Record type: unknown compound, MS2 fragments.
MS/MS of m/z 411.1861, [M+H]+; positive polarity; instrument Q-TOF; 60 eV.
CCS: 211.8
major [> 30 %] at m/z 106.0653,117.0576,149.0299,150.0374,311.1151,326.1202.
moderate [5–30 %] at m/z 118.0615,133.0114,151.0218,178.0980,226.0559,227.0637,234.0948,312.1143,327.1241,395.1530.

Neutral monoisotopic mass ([M+H]+): 411.1861 - 1.0073 = 410.1788 Da
Candidate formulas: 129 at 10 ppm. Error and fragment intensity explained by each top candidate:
C19H27FN4O3S +0.1 ppm, 73%
C20H31N2O3PS -1.2 ppm, 71%
C13H28FN8O2PS +2.6 ppm, 73%
C16H25F3N4O5 +2.7 ppm, 73%
C22H26N4O2S +2.9 ppm, 84%
Fragment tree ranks C22H26N4O2S first (+2.9 ppm, RDBE 12).
Identify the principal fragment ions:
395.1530 C21H23N4O2S+, loss of CH4
227.0637 C13H11N2S+, loss of C9H16N2O2
226.0559 C13H10N2S+, loss of C9H17N2O2
The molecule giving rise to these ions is CCc1n[nH]c(=O)c(-c2nc(-c3ccc(NC(=O)C(C)(C)C)cc3)cs2)c1CC (C22H26N4O2S).
